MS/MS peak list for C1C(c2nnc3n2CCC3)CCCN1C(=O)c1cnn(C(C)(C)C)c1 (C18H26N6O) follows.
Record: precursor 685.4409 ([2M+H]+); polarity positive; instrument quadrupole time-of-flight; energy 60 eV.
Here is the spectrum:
<peaks>
343.224/100
287.158/25
219.128/9
151.087/15
95.024/6
</peaks>
Ion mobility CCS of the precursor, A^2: 261.5
